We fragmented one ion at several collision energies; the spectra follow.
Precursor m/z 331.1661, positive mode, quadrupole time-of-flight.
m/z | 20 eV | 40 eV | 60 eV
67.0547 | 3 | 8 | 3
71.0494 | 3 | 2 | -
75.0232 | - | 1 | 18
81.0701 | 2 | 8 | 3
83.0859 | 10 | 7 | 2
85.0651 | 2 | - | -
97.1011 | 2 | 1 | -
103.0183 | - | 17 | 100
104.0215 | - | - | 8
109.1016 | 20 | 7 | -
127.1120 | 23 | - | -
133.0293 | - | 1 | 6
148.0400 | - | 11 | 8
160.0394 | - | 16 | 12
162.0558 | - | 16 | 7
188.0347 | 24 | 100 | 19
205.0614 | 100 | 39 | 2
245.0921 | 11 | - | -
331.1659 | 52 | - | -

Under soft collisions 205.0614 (C10H9N2O3+) leads; under hard collisions 103.0183 (C7H3O+) leads.
Fragmented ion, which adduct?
[M+H]+
Elemental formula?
C18H22N2O4
What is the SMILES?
C1COCCC1C(CC)NC(=O)c1ccc2c(c1)C(=O)N(C)C2=O
Title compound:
2-methyl-N-[1-(oxan-4-yl)propyl]-1,3-dioxo-2,3-dihydro-1H-isoindole-5-carboxamide
